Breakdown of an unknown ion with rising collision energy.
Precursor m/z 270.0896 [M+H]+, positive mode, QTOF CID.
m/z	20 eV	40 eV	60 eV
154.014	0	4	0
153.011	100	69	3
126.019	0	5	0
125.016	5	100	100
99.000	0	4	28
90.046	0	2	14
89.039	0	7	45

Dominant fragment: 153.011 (C8H6ClO+) at low energy, 125.016 (C7H6Cl+) at high energy.
1. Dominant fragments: 153.011 C8H6ClO+; 125.016 C7H6Cl+; 90.046 C7H6+; 89.039 C7H5+
2. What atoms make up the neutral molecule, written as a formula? C13H16ClNO3
3. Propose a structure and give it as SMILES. Cc1c(Cl)cccc1C(=O)N(CC(=O)O)C(C)C
4. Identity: 2-[1-(3-chloro-2-methylphenyl)-N-(propan-2-yl)formamido]acetic acid
